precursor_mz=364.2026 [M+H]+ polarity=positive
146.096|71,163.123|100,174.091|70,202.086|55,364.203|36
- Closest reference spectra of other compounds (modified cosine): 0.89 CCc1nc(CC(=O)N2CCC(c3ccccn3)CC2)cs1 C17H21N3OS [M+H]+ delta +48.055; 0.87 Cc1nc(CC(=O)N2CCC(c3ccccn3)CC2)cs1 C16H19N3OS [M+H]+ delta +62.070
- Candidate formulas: C15H30F4NO2P (+0.8 ppm), C22H25N3O2 (+1.8 ppm), C14H26F5N3O2 (+2.2 ppm); 22 CHNOPSFCl formulas within 5 ppm
- Molecular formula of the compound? C22H25N3O2
- Determine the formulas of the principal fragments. 202.086 C12H12NO2+; 174.091 C11H12NO+; 163.123 C10H15N2+; 146.096 C10H12N+
- Can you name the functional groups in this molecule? amide; benzene ring; pyridine; indole
- What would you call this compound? 2-(4-ethoxy-1H-indol-3-yl)-N-{[1-(pyridin-2-yl)cyclobutyl]methyl}acetamide
- Proposed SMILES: CCOc1cccc2[nH]cc(CC(=O)NCC3(c4ccccn4)CCC3)c12
- Instrument: Orbitrap ID-X
- Which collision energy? NCE 30
